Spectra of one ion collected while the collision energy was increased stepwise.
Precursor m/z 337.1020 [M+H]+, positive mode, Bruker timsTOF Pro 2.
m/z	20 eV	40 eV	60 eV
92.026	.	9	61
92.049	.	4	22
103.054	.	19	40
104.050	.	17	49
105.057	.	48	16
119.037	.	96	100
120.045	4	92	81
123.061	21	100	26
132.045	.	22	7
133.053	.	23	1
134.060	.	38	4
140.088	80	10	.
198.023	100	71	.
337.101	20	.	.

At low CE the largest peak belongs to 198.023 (C8H8NO3S+); by high CE, 119.037 (C7H5NO+) is largest.
FRAGMENTS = 198.023 C8H8NO3S+; 140.088 C8H11FN+; 134.060 C8H8NO+; 133.053 C8H7NO+; 132.045 C8H6NO+; 123.061 C8H8F+; 120.045 C7H6NO+; 119.037 C7H5NO+
FORMULA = C16H17FN2O3S
SMILES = CS(=O)(=O)Nc1ccccc1C(=O)NCCc1ccccc1F
